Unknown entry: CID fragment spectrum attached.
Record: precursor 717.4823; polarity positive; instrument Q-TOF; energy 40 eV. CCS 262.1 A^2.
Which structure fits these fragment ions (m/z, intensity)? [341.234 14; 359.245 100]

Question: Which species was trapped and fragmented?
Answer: [2M+H]+
Question: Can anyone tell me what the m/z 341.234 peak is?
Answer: C20H29N4O+
Question: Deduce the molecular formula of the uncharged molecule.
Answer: C20H30N4O2
Question: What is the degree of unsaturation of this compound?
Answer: 8
Question: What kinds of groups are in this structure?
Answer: amide, alcohol
Question: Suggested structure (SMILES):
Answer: O=C(CC12CC3CC(CC(O)(C3)C1)C2)NCc1nnc2n1CCCCC2
Question: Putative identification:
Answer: 2-(3-hydroxyadamantan-1-yl)-N-({5H,6H,7H,8H,9H-[1,2,4]triazolo[4,3-a]azepin-3-yl}methyl)acetamide
